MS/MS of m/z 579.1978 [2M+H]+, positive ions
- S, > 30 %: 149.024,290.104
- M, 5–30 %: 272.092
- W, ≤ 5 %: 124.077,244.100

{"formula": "C15H15NO5", "fragments": "290.104 C15H16NO5+; 272.092 C15H14NO4+; 149.024 C8H5O3+", "groups": "carboxylic acid, amide, benzene ring, pyrrolidine", "smiles": "O=C(O)C1CC2CCC1N2C(=O)c1cccc2c1OCO2", "instrument": "Bruker timsTOF Pro 2", "collision_energy": "40 eV", "ccs": "217.7"}
